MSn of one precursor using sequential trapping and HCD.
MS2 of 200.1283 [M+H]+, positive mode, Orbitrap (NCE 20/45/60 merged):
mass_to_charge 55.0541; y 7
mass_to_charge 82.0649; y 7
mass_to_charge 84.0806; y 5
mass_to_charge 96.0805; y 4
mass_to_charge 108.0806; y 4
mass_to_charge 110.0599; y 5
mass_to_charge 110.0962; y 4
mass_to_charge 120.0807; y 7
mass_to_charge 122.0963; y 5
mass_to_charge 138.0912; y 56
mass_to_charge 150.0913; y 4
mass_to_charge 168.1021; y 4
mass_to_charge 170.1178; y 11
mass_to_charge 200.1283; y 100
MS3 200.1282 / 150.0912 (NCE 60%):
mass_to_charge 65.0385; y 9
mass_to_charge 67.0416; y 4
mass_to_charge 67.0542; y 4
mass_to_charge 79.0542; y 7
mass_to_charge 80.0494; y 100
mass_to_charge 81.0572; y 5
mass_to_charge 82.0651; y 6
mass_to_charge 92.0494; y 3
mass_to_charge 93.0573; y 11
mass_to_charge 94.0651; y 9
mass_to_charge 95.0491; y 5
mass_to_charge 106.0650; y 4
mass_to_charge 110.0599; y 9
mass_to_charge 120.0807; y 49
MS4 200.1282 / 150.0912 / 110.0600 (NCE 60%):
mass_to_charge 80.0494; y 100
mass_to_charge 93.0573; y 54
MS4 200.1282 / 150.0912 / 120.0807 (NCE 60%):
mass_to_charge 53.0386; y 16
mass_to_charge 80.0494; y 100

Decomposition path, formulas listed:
C10H18NO3+, minus CH6O2 gives C9H12NO+, minus C3H4 gives C6H8NO+
C10H18NO3+, minus CH6O2 gives C9H12NO+, minus CH2O gives C8H10N+
Formula: C10H17NO3
Smiles: COCC1(CO)C(=O)C2CCN1CC2
